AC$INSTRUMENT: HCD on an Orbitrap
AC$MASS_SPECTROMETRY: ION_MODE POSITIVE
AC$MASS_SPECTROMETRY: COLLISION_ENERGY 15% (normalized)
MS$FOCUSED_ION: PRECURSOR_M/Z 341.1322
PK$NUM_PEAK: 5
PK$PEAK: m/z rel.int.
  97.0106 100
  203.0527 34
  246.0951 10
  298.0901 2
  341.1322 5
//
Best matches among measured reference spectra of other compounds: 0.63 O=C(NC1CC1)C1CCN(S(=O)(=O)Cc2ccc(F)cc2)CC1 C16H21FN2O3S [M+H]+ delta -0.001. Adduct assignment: [M+H]+. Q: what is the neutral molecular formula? C19H20N2O2S. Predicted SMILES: c1ccc(OCCNCc2ccc(OCc3cccs3)cc2)nc1.
